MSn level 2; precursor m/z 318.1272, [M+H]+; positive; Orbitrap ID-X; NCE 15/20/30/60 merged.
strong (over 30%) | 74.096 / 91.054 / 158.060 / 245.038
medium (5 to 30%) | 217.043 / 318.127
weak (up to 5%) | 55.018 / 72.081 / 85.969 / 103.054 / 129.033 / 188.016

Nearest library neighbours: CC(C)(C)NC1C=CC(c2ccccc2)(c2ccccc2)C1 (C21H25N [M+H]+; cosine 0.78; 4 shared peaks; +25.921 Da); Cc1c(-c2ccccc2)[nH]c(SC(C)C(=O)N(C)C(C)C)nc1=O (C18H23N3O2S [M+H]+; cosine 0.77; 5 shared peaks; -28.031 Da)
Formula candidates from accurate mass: C16H19N3O2S (+0.4 ppm), C9H19N9S2 (-1.8 ppm), C13H17F2N3O4 (+3.8 ppm), C11H19F4N3OS (+4.5 ppm); 24 CHNOPSFCl formulas within 5 ppm
Empirical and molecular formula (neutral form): C16H19N3O2S
Fragmentation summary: 245.038 C12H9N2O2S+; 217.043 C11H9N2OS+; 74.096 C4H12N+
Annotated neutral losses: C4H11N (diethylamine) to 245.038
Double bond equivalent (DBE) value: 9
Can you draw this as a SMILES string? CCN(CC)C(=O)CSc1nc(=O)cc(-c2ccccc2)[nH]1
